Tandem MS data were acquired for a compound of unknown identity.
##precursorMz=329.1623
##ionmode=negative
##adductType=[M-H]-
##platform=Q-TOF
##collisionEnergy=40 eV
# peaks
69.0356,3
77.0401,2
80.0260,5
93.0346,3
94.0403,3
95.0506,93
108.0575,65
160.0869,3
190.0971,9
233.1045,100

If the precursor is [M-H]-, then M = 329.1623 + 1.0073 = 330.1696 Da.
41 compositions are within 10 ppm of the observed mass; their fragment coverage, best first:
C10H22N10OS -0.9 ppm, 100%
C17H22N4O3 +1.2 ppm, 100%
C12H23ClN8O +3.8 ppm, 100%
C13H18N10O +9.3 ppm, 100%
Equal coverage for C17H22N4O3 and C13H18N10O in the MS/MS; the formula we report is C17H22N4O3 (+1.2 ppm, RDBE 9).
Consistent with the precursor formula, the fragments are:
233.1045 C11H13N4O2-, loss of C6H8O
190.0971 C10H12N3O-, loss of C7H9NO2
160.0869 C9H10N3-, loss of C8H11NO3
108.0575 C5H6N3-, loss of C12H15NO3
95.0506 C6H7O-, loss of C11H14N4O2
93.0346 C6H5O-, loss of C11H16N4O2
69.0356 C4H5O-, loss of C13H16N4O2
Fragment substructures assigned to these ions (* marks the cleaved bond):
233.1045 *C(=O)NC1CCOCC1Nc1ccnc(C)n1
190.0971 *C1CCOCC1Nc1ccnc(C)n1
108.0575 *Nc1ccnc(C)n1
95.0506 *c1occc1CC
Everything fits CCc1ccoc1C(=O)NC1CCOCC1Nc1ccnc(C)n1, a C17H22N4O3 molecule.
